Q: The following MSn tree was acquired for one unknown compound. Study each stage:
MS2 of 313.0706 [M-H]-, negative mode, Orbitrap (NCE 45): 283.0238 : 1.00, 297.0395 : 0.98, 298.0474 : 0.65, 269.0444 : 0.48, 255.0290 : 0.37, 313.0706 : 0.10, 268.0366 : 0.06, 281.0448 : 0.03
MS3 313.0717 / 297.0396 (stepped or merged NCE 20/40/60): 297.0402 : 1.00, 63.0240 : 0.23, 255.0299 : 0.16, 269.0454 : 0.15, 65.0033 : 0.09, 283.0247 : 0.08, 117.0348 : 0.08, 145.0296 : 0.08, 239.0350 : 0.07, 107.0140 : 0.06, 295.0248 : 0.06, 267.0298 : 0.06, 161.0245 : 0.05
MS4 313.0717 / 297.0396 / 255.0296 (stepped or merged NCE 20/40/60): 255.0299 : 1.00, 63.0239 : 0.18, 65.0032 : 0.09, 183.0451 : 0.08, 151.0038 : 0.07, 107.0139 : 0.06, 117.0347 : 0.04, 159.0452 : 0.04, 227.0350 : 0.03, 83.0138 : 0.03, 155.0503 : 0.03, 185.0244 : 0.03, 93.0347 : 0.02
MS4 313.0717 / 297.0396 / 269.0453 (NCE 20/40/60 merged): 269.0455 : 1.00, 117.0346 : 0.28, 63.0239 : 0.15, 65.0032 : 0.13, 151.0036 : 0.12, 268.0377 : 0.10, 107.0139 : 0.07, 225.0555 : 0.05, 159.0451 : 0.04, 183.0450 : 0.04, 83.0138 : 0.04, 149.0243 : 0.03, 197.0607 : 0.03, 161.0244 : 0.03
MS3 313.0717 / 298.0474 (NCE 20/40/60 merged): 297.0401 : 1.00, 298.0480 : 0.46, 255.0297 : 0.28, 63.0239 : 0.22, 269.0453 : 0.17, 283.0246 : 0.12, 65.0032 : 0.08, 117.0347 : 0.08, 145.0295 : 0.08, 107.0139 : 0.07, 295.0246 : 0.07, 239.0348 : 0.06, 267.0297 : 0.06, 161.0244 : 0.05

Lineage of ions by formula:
C17H13O6-, minus CH4 gives C16H9O6-, minus C2H2O gives C14H7O5-
C17H13O6-, minus CH4 gives C16H9O6-, minus CO gives C15H9O5-
C17H13O6-, minus CH3 gives C16H10O6-
Which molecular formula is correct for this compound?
C17H14O6
Classification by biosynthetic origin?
Shikimates and Phenylpropanoids > Flavonoids
Compound:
Velutin
Structure, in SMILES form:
COc1cc(O)c2c(=O)cc(-c3ccc(O)c(OC)c3)oc2c1
